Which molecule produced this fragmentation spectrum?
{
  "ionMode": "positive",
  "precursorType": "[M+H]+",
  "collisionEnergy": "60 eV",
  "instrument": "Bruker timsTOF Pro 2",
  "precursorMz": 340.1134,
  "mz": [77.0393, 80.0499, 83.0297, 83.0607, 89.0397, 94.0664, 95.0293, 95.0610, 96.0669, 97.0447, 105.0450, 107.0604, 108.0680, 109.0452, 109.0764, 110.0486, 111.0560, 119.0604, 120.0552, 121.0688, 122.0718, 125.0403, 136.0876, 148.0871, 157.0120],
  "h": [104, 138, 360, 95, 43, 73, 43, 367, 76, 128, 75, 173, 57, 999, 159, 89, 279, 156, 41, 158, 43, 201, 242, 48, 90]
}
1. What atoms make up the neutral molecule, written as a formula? C15H18FN3O3S
2. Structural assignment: Cc1ccc(S(=O)(=O)NC2CCOC2c2cnn(C)c2)c(F)c1
